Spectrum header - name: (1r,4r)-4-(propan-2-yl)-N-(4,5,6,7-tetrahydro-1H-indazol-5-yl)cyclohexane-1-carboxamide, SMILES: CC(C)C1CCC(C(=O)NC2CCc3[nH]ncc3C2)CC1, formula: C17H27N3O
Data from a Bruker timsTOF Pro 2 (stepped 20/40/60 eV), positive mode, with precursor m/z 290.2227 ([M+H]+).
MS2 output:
MZ	Abund	Ion
69.071	0.044	C5H9+
77.039	0.112	C6H5+
80.050	0.064	C5H6N+
81.046	0.067	C4H5N2+
81.058	0.044	C5H7N+
83.086	0.060	C6H11+
93.058	0.031	C6H7N+
94.066	0.272	C6H8N+
104.050	0.042	C7H6N+
106.053	0.033	C6H6N2+
121.077	1.000	C7H9N2+
125.133	0.108	C9H17+
138.103	0.675	C7H12N3+
170.155	0.074	C10H20NO+
290.223	0.891	C17H28N3O+
CCS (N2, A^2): 183.5
